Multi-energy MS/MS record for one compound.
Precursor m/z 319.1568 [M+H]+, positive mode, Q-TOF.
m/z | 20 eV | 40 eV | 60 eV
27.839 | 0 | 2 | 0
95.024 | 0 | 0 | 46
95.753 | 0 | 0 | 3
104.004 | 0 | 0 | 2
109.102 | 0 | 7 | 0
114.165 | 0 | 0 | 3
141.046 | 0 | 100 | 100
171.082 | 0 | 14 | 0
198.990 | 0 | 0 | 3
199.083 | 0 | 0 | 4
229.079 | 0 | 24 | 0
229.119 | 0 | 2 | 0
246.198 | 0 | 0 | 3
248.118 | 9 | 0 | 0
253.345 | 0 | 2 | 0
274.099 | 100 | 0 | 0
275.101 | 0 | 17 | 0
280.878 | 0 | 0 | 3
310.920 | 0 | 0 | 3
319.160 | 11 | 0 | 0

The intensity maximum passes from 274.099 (C14H13FN3O2+) at low energy to 141.046 (C6H6FN2O+) at high energy.
fragments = 274.099 C14H13FN3O2+; 229.079 C13H10FN2O+; 141.046 C6H6FN2O+; 95.024 C4H3N2O+
formula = C16H19FN4O2
smiles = n1cc(C(=O)Nc2cc(C(=O)NCC)ccc2C)cn1CCF
